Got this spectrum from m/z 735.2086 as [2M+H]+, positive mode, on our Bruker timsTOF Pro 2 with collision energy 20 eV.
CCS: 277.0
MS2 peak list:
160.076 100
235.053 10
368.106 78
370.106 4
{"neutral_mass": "367.0991", "formula": "C19H17N3O3S", "smiles": "Cc1oc(-c2cccs2)nc1C(=O)NC(C)c1ccc2c(c1)CC(=O)N2"}
